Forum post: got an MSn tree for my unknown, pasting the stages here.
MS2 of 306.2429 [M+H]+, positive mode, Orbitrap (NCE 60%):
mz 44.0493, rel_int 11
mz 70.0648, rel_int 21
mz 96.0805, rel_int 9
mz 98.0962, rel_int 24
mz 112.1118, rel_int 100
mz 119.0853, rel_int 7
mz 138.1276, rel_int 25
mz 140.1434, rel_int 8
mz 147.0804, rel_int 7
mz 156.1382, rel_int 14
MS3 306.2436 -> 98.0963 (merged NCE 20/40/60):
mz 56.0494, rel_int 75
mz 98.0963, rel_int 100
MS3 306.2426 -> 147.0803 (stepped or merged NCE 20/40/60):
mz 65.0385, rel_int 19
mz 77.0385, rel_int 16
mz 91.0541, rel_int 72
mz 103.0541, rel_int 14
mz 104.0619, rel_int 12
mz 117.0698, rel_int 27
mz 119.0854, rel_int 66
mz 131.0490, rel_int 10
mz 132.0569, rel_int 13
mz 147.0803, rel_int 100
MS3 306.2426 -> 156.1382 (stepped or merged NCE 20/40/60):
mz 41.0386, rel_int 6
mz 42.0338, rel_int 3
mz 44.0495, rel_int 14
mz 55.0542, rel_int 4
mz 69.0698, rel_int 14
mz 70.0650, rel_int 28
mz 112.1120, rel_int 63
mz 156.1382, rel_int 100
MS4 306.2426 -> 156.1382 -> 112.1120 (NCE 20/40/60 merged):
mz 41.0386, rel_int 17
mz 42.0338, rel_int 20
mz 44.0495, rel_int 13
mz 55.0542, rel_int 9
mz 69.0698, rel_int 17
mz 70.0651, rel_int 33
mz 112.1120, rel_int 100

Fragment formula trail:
C19H32NO2+ -(C13H20O2)-> C6H12N+
C19H32NO2+ -(C9H21NO)-> C10H11O+
C19H32NO2+ -(C10H14O)-> C9H18NO+ -(C2H4O)-> C7H14N+
Question: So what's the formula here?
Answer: C19H31NO2
Question: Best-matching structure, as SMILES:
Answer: Cc1ccc(C(C)C)c(OCC(O)CN2CCC(C)CC2)c1
